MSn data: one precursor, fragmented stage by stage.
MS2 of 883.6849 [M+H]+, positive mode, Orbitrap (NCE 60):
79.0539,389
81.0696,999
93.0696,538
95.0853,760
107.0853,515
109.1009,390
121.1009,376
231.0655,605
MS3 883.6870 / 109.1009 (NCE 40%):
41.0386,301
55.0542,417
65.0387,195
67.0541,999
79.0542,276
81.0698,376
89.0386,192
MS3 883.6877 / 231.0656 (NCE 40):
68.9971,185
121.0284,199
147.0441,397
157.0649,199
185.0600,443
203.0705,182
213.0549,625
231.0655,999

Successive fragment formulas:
C51H95O11+, minus C43H82O11 gives C8H13+
1. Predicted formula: C51H94O11
2. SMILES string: CC(C)=CCCC(C)(O)CCCC(C)(O)CCCC(C)(O)CCCC(C)(O)CCCC(C)(O)CCCC(C)=CCCC(C)=CCCC(C)=CCOC1OC(CO)C(O)C(O)C1O
